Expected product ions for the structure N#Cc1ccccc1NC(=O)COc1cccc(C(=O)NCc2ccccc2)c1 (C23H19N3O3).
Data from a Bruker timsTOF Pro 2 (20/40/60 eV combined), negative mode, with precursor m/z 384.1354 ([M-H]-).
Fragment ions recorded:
        MZ norm. int.        Ion
--------------------------------
   92.0276       0.04
   93.0353       0.18     C6H5O-
  104.0510       0.04     C7H6N-
  117.0467       0.11    C7H5N2-
  118.0304       0.09    C7H4NO-
  193.0778       0.03
  226.0877       1.00 C14H12NO2-
  266.0831       0.08 C16H12NO3-
  326.1313       0.25
  384.1359       0.82 C23H18N3O3-
Ion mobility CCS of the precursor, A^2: 190.5
